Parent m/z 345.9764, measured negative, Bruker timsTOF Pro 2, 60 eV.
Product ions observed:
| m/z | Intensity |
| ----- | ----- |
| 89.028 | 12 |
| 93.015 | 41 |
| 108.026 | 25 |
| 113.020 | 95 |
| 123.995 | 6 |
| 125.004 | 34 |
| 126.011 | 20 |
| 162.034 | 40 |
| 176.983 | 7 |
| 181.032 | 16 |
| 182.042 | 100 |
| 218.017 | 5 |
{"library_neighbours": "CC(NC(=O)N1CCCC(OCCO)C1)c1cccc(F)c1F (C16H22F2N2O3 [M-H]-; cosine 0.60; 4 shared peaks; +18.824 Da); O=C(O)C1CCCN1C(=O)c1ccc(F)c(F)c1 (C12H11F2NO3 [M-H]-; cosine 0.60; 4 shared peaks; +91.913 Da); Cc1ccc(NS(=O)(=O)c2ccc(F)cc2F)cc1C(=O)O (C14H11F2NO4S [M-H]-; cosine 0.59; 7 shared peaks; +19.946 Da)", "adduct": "[M-H]-", "formula": "C13H8ClF2NO4S", "fragments": "176.983 C6H3F2O2S-; 126.011 C6H5ClN-; 123.995 C6H3ClN-; 113.020 C6H3F2-", "smiles": "O=C(O)c1cc(NS(=O)(=O)c2ccc(F)cc2F)ccc1Cl", "name": "2-chloro-5-(2,4-difluorobenzenesulfonamido)benzoic acid"}
